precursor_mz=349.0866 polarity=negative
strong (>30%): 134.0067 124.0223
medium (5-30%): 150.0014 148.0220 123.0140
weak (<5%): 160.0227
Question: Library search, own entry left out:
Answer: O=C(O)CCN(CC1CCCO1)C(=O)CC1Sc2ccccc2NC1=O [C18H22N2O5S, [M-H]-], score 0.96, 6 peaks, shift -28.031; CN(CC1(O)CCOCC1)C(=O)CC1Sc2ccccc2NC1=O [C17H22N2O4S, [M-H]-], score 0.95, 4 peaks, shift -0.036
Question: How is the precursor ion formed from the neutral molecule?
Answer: [M-H]-
Question: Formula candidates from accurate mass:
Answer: C16H18N2O5S (+0.7 ppm), C13H25ClF2O2S2 (-3.9 ppm), C13H16F6O4 (-4.0 ppm), C11H24FO7PS (-7.3 ppm), C19H20ClFOS (+9.0 ppm); 111 CHNOPSFCl formulas within 10 ppm
Question: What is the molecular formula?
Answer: C16H18N2O5S
Question: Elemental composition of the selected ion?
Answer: C16H17N2O5S-
Question: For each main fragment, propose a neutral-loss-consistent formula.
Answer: 160.0227 C9H6NS-, 150.0014 C7H4NOS-, 148.0220 C8H6NS-, 134.0067 C7H4NS-, 124.0223 C6H6NS-
Question: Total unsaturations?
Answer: 9
Question: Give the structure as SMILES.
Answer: O=C(O)CC1CN(C(=O)CC2Sc3ccccc3NC2=O)CCO1
Question: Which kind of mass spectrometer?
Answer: Bruker timsTOF Pro 2
Question: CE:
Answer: 60 eV
Question: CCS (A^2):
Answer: 172.8
